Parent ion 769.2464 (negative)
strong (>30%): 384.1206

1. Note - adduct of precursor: [2M-H]-
2. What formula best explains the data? C19H19N3O6
3. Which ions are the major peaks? 384.1206 C19H18N3O6-
4. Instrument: Bruker timsTOF Pro 2
5. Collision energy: 40 eV
6. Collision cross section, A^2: 289.7
